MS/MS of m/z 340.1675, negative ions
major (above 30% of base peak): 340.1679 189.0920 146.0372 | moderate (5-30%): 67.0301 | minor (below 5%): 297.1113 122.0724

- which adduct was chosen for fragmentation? [M-H]-
- Determine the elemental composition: C19H23N3O3
- Can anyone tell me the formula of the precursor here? C19H22N3O3-
- Note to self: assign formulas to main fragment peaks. 189.0920 C12H13O2-; 67.0301 C3H3N2-
- Molecular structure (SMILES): CCCOc1ccc2c(c1)OCC(C(=O)NC(C)Cn1cccn1)=C2
- Known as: 7-propoxy-N-[1-(1H-pyrazol-1-yl)propan-2-yl]-2H-chromene-3-carboxamide
- Instrument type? Bruker timsTOF Pro 2
- Energy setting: 20 eV
- Collision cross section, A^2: 194.2
